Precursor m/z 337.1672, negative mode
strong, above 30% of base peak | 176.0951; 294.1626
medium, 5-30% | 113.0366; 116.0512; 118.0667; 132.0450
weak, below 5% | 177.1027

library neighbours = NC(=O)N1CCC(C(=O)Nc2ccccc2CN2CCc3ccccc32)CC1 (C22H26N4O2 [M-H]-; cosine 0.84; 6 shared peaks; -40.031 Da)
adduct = [M-H]-
candidate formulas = C11H24ClFN8O (-0.3 ppm), C19H22N4O2 (+0.6 ppm), C15H27FO7 (+1.2 ppm), C19H30OS2 (+2.0 ppm), C19H27FO2S (+8.6 ppm); 37 CHNOPSFCl formulas within 10 ppm
formula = C19H22N4O2
smiles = CC(NC(N)=O)C(=O)Nc1ccc(CN2CCc3ccccc32)cc1
name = 2-(carbamoylamino)-N-{4-[(2,3-dihydro-1H-indol-1-yl)methyl]phenyl}propanamide
instrument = Bruker timsTOF Pro 2
collision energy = 20/40/60 eV combined
ccs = 194.4
